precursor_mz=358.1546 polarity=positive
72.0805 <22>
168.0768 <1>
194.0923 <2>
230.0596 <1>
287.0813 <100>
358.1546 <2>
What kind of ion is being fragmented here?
[M+H]+
Chemical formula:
C14H23N5O4S
Assign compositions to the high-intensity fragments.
287.0813 C10H15N4O4S+, 72.0805 C4H10N+
2D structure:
Cn1c(N2CCC(NS(=O)(=O)N3CCCC3)C2)cc(=O)n(C)c1=O
MS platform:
Orbitrap ID-X
Collision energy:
NCE 30
